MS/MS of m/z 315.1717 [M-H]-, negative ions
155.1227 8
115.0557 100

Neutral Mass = 316.1787
Formula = C18H24N2O3
Fragments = 115.0557 C9H7-
Smiles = CC1(C)CCN(CC(=O)NC2CC(C(=O)O)c3ccccc32)C1
Instrument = Bruker timsTOF Pro 2
Collision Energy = 60 eV
Ccs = 176.7
